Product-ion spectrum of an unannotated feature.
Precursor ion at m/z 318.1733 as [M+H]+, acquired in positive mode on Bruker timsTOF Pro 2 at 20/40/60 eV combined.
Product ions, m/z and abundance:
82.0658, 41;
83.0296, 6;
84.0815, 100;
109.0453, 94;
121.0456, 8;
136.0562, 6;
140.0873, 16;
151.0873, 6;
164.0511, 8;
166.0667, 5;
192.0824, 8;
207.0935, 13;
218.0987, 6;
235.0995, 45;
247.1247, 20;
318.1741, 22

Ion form [M+H]+; neutral M computed as 318.1733 - 1.0073 = 317.1660.
Entry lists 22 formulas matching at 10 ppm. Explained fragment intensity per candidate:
C13H21F2N5O2 -1.0 ppm, 79%
C16H20FN5O +2.6 ppm, 88%
C16H28FNS2 +4.1 ppm, 79%
C15H24FNO5 +6.8 ppm, 79%
Most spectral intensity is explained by C16H20FN5O; it sits at +2.6 ppm with RDBE 9.
Peak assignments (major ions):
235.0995 C11H12FN4O+, loss of C5H9N
140.0873 C8H11FN+, loss of C8H10N4O
109.0453 C7H6F+, loss of C9H15N5O; fluorobenzyl
84.0815 C5H10N+, loss of C11H11FN4O; tetrahydropyridinium (piperidine type)
82.0658 C5H8N+, loss of C11H13FN4O
Portions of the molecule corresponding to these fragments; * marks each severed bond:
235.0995 *n1cc(C(=O)N(C)Cc2ccccc2F)nn1
140.0873 *N(C)Cc1ccccc1F
109.0453 *Cc1ccccc1F
84.0815 *C1CCNCC1
Correct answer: n1(C2CCNCC2)cc(C(=O)N(C)Cc2ccccc2F)nn1 with formula C16H20FN5O
